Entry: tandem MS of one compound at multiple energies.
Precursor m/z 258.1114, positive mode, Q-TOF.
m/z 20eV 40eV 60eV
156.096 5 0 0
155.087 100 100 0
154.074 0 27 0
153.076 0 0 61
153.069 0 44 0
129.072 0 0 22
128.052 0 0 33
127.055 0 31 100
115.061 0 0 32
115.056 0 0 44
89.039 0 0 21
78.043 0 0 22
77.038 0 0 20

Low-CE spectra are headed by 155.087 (C12H11+); high-CE spectra are headed by 127.055 (C10H7+).
ADDUCT	[M+H]+
FRAGMENTS	155.087 C12H11+; 153.069 C12H9+; 129.072 C10H9+; 127.055 C10H7+; 77.038 C6H5+
FORMULA	C15H15NO3
SMILES	CC(C(=O)NCC(=O)O)c1ccc2ccccc2c1
